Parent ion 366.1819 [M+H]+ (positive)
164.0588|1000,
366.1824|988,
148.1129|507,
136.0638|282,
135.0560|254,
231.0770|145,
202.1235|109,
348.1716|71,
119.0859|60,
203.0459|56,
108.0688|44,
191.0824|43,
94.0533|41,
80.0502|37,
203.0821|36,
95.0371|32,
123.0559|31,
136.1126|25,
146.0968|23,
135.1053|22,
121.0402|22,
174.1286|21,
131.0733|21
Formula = C21H23N3O3
Precursor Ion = C21H24N3O3+
Smiles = Cc1cc(C)c(N2CCC(Nc3ccc4c(c3)OCC(=O)N4)C2=O)c(C)c1
Name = 7-{[2-oxo-1-(2,4,6-trimethylphenyl)pyrrolidin-3-yl]amino}-3,4-dihydro-2H-1,4-benzoxazin-3-one
Instrument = Bruker timsTOF Pro 2
Collision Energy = stepped 20/40/60 eV
Ccs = 193.8
